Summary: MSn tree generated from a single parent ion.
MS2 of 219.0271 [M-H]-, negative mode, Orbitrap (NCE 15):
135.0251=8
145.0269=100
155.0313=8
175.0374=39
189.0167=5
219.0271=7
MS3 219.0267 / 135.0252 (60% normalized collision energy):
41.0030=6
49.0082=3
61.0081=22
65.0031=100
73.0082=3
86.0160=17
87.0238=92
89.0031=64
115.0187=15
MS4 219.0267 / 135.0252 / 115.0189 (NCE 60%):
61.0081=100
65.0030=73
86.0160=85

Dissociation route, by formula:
C9H6F3O3-, minus CH2F2O2 gives C8H4FO-, minus FH gives C8H3O-
Write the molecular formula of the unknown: C9H7F3O3. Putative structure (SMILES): COc1cc(C(F)(F)F)ccc1C(=O)O.
